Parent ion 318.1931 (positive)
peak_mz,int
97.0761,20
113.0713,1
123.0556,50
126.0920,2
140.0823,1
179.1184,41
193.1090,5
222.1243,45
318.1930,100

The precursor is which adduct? [M+H]+. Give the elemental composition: C16H23N5O2. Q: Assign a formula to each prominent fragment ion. 222.1243 C11H16N3O2+, 179.1184 C10H15N2O+, 123.0556 C6H7N2O+, 97.0761 C5H9N2+. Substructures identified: amide; pyrazole. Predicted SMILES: CCc1nnc(CC2CCC(NC(=O)c3c(C)cnn3C)C2)o1. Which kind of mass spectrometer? Bruker timsTOF Pro 2. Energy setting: 20 eV. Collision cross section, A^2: 177.8.
